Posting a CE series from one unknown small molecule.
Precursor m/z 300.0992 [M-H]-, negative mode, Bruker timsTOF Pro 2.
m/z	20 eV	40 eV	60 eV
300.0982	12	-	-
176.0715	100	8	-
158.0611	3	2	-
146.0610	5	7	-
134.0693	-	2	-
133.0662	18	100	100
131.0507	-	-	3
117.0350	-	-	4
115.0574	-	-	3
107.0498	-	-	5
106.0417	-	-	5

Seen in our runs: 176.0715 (C10H10NO2-) tops the low-energy scan, 133.0662 (C9H9O-) tops the high-energy scan.
FORMULA: C15H15N3O4
SMILES: O=C(O)Cn1ccc(NC(=O)C2COc3ccccc3C2)n1
